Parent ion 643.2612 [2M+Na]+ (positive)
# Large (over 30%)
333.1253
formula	C15H22N2O3S
instrument	Bruker timsTOF Pro 2
collision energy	20/40/60 eV combined
ccs	254.2
